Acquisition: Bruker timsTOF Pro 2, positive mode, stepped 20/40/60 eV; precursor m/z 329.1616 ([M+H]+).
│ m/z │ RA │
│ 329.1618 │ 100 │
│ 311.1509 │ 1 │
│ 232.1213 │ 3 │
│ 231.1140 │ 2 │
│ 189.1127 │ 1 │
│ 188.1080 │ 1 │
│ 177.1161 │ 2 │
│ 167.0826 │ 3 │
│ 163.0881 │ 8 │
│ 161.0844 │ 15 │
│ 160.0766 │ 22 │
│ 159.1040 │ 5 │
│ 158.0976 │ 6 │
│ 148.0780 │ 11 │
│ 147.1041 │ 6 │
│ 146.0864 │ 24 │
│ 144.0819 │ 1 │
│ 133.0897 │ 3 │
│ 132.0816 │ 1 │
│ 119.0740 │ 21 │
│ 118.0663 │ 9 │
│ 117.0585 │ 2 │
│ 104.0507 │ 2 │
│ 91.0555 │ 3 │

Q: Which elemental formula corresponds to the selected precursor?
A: C17H21N4O3+
Q: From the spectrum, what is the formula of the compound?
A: C17H20N4O3
Q: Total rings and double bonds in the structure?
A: 10
Q: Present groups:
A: amide; pyridine; pyrazole
Q: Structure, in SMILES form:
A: Cn1cc(OC2COCC2NC(=O)c2ccnc(C3CC3)c2)cn1
